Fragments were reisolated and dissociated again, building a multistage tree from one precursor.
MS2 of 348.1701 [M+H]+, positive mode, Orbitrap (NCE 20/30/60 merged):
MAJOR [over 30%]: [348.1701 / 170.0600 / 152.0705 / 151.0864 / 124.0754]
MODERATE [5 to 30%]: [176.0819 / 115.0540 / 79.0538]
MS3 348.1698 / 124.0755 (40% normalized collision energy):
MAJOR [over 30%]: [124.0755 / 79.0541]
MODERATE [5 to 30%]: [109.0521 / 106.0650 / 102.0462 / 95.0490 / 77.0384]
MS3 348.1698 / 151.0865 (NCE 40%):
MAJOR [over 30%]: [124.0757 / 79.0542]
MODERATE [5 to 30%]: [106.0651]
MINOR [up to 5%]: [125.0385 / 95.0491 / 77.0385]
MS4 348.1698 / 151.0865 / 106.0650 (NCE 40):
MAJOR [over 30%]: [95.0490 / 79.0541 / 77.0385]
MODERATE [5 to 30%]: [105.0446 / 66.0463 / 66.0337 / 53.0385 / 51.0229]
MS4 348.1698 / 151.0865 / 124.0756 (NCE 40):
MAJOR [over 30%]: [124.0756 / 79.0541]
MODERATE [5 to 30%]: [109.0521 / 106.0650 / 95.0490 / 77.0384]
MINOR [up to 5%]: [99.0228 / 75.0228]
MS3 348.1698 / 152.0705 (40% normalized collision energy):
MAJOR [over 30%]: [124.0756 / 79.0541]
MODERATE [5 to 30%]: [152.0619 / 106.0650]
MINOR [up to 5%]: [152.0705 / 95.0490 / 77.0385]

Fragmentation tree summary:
C21H22N3O2+, minus C13H11NO gives C8H11N2O+, minus CH3NO gives C7H8N+
C21H22N3O2+, minus C13H11NO gives C8H11N2O+, minus CHN gives C7H10NO+
{"formula": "C21H21N3O2", "smiles": "CCOc1ccc2ccccc2c1C=NNC(=O)c1ccc(CC)cn1", "name": "N'-[(2-ethoxy-1-naphthyl)methylene]-5-ethyl-2-pyridinecarbohydrazide"}
